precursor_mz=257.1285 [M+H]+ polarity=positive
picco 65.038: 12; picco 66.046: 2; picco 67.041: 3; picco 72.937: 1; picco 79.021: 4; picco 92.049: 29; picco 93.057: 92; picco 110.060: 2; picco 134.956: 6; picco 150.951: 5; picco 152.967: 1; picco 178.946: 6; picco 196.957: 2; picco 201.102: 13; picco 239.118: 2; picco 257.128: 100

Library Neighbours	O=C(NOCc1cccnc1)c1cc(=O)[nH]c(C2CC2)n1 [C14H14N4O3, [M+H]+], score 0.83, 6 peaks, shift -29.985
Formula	C15H16N2O2
Fragments	201.102 C12H13N2O+; 93.057 C6H7N+; 92.049 C6H6N+; 65.038 C5H5+
Smiles	CCC(=O)Nc1cccc(OCc2cccnc2)c1
Instrument	Orbitrap ID-X
Collision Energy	merged NCE 15/20/30/60
